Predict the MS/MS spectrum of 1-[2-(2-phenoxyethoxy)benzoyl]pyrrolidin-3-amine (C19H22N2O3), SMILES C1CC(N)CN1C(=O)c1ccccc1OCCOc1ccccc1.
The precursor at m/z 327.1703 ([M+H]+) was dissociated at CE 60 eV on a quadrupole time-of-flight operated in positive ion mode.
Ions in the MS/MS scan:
77.040 | 100 "C6H5+"
91.055 | 97 "C7H7+"
95.050 | 51 "C6H7O+"
121.029 | 25 "C7H5O2+"
103.055 | 13 "C8H7+"
93.035 | 9 "C6H5O+"
93.071 | 8 "C7H9+"
121.066 | 6 "C8H9O+"
